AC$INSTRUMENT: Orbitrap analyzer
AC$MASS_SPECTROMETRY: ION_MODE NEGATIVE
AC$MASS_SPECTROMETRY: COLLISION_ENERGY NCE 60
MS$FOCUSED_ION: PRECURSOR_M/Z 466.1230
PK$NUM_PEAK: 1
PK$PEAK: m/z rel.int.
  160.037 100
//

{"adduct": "[M+HCOO]-", "neutral_mass": "421.1249", "candidate_formulas": "C20H18F3N3O4 (-0.3 ppm), C17H22ClF6NO2 (+1.1 ppm), C14H27F3N3O2PS2 (+3.2 ppm); 102 CHNOPSFCl formulas within 5 ppm", "formula": "C20H18F3N3O4", "smiles": "C1C(CNC(=O)Nc2cccc(C(F)(F)F)c2)CC(=O)N1c1ccc2c(c1)OCO2"}
